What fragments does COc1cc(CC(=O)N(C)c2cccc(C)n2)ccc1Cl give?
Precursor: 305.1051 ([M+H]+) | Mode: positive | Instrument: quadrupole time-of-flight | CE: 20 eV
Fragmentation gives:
**ABUNDANT, >30%** 123.0920 155.0261 196.0528 305.1057
**LOW ABUNDANCE, <5%** 110.0606 287.0952
